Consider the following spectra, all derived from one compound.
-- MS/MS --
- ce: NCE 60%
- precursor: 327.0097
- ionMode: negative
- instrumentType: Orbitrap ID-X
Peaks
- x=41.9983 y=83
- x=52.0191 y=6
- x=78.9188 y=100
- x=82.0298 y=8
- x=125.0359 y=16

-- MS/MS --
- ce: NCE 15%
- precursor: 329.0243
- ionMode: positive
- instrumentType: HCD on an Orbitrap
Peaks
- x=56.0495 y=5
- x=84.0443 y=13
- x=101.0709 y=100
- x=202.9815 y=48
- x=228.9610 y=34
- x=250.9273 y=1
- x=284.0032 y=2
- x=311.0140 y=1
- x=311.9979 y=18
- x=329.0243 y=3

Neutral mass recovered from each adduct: 328.0170 from 327.0097 as [M-H]-, 328.0170 from 329.0243 as [M+H]+.
Determine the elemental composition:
C11H13BrN4O3
Formula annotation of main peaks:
from the [M-H]- precursor, 125.0359 C5H5N2O2-, 82.0298 C4H4NO-, 78.9188 Br-, 52.0191 C3H2N-, 41.9983 CNO-
Which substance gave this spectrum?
1-{[(5-bromo-1-methyl-2-oxo-1,2-dihydropyridin-3-yl)carbamoyl]amino}cyclopropane-1-carboxamide
Output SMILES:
Cn1cc(Br)cc(NC(=O)NC2(C(N)=O)CC2)c1=O
